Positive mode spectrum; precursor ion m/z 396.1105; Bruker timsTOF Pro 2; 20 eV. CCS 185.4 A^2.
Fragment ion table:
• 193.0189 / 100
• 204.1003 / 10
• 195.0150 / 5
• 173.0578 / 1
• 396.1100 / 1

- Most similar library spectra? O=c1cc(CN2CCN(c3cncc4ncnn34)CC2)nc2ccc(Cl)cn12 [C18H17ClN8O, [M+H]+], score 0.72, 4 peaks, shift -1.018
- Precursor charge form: [M+H]+
- Which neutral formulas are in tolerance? C17H16F3N5OS (+1.2 ppm), C12H20F3NO10 (-1.8 ppm), C19H17ClF3N3O (+5.1 ppm); 160 CHNOPSFCl formulas within 10 ppm
- What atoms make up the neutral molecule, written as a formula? C17H16F3N5OS
- Note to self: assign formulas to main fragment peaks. 204.1003 C10H13F3N+
- Record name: 1-methyl-3-[3-(1,3-thiazol-2-yl)-1H-pyrazol-4-yl]-1-{1-[3-(trifluoromethyl)phenyl]ethyl}urea
- Structure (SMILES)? CC(c1cccc(C(F)(F)F)c1)N(C)C(=O)Nc1c[nH]nc1-c1nccs1
